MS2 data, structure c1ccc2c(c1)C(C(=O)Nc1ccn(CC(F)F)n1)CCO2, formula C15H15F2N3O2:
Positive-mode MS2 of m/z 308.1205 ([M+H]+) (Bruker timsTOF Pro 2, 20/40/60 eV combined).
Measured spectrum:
- Big peaks (above 30% of base peak): 105.071 133.066 308.121 [C15H16F2N3O2+]
- Mid-size peaks (5-30%): 77.039 [C6H5+] 79.055 [C6H7+] 103.055 148.069 [C5H8F2N3+]
- Small peaks (below 5%): 115.055 128.062 [C5H7FN3+]
Ion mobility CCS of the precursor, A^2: 169.1
